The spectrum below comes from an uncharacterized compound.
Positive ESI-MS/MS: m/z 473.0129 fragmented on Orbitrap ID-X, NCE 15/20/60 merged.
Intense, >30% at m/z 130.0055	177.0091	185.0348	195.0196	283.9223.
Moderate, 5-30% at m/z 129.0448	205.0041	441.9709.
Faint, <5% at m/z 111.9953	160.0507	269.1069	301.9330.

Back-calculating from [M+H]+, 473.0129 - 1.0073 yields a neutral mass of 472.0056 Da.
Elemental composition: C19H14BrClN6O2, +1.3 ppm, RDBE 15.
The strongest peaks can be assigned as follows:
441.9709 C18H10BrClN5O2+, loss of methylamine (CH5N)
283.9223 C9H4BrClN3O+, loss of C10H11N3O
185.0348 C10H5N2O2+, loss of C9H10BrClN4
129.0448 C8H5N2+, loss of C11H10BrClN4O2
111.9953 C5H3ClN+, loss of C14H12BrN5O2
Matched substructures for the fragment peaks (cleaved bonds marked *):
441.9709 *C(=O)c1cc(C#N)cc(C)c1NC(=O)c1cc(Br)nn1-c1ncccc1Cl
283.9223 *C(=O)c1cc(Br)nn1-c1ncccc1Cl
185.0348 *C(=O)Nc1c(C)cc(C#N)cc1C(*)=O
129.0448 *Nc1c(*)cc(C#N)cc1C
What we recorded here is Cyantraniliprole, with formula C19H14BrClN6O2 and SMILES CNC(=O)c1cc(C#N)cc(C)c1NC(=O)c1cc(Br)nn1-c1ncccc1Cl.
How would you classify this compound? Benzene and substituted derivatives / Anilides
